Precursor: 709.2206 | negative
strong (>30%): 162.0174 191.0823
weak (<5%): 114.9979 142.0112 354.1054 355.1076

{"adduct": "[2M-H]-", "neutral_mass": "355.1144", "formula": "C16H16F3N3O3", "precursor_ion": "C32H31F6N6O6-", "fragments": "191.0823 C10H11N2O2-, 162.0174 C6H3F3NO-", "smiles": "CC(C)(COc1ccc(C(F)(F)F)cn1)NC(=O)c1ccc(O)nc1", "instrument": "Bruker timsTOF Pro 2", "collision_energy": "40 eV", "ccs": "272.4"}
